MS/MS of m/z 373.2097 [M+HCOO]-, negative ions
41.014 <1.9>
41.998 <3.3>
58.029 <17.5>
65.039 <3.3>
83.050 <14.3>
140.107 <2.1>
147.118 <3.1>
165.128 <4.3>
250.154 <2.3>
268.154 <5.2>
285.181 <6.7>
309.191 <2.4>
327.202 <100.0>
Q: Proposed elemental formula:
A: C15H28N4O4
Q: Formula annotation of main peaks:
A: 268.154 C14H22NO4-; 83.050 C5H7O-; 58.029 C2H4NO-
Q: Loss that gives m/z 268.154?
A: C2H7N3O2
Q: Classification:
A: Amino acids, peptides, and analogues
Q: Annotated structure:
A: CCC(CC)C(NC(C)=O)C1C(N=C(N)N)CC(C(=O)O)C1O
Q: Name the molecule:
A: Peramivir
Q: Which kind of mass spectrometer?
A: Orbitrap ID-X
Q: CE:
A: stepped or merged NCE 15/20/60
